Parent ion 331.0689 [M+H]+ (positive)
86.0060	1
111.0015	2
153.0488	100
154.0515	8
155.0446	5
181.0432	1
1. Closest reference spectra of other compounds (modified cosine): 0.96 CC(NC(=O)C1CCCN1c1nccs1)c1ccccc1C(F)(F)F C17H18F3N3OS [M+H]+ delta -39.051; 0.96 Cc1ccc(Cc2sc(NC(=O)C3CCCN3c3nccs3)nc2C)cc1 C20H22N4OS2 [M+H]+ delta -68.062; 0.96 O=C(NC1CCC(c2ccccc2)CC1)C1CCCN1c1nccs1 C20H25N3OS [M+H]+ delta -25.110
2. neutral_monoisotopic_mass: 330.0609
3. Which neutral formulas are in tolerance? C13H21Cl2FO2S (-2.2 ppm), C15H14N4OS2 (+2.2 ppm), C7H15F4N2O6P (+3.8 ppm), C10H6F4N8O (+4.7 ppm), C12H10N8O2S (-9.4 ppm); 98 CHNOPSFCl formulas within 10 ppm
4. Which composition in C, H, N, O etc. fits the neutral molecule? C15H14N4OS2
5. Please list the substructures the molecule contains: amide, benzene ring, pyrrolidine, thiazole
6. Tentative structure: O=C(Nc1nc2ccccc2s1)C1CCCN1c1nccs1
7. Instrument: Bruker timsTOF Pro 2
8. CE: 40 eV
9. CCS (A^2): 173.3
